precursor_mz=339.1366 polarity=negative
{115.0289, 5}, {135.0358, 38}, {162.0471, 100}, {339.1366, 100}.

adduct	[M-H]-
neutral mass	340.1448
formula	C17H17FN6O
rdbe	12
smiles	C1C(=O)N(C)C(c2ccnn2C)C1Nc1ncnc2cccc(F)c12
instrument	Bruker timsTOF Pro 2
collision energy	stepped 20/40/60 eV
ccs	179.1
